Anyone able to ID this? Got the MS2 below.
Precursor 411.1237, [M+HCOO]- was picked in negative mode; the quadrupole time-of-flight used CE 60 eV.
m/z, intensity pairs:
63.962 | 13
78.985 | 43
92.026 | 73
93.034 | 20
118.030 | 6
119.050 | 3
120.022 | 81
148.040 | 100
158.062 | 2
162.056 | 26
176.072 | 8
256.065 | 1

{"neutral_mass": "366.1249", "fragments": "162.056 C9H8NO2-, 148.040 C8H6NO2-, 120.022 C7H4O2-, 92.026 C6H4O-, 78.985 CH3O2S-", "formula": "C17H22N2O5S", "groups": "amide; benzene ring", "smiles": "Cc1noc(C)c1COc1ccc(C(=O)NCCCS(C)(=O)=O)cc1", "name": "4-[(3,5-dimethyl-1,2-oxazol-4-yl)methoxy]-N-(3-methanesulfonylpropyl)benzamide"}
